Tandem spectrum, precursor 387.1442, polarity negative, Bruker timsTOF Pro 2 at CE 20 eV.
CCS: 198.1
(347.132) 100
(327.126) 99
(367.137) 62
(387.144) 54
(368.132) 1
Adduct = [M-H]-
Formula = C20H19F3N4O
Smiles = O=C(Nc1ccc(-c2cn3cccnc3n2)cc1)C1CCCCC1C(F)(F)F
